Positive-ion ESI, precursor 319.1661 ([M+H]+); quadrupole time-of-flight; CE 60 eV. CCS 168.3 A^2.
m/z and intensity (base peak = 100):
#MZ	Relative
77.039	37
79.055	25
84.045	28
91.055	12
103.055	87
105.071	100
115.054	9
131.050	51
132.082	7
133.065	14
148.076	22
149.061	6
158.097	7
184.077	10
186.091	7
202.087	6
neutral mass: 318.1580
precursor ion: C17H23N2O4+
fragments: 131.050 C9H7O+, 105.071 C8H9+, 103.055 C8H7+
diagnostic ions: 91.055 = benzyl/tropylium, 77.039 = phenyl
formula: C17H22N2O4
rdbe: 8
groups: carboxylic acid; amide; lactam; benzene ring
smiles: CC(C)N1CC(C(=O)NCCc2cccc(C(=O)O)c2)CC1=O
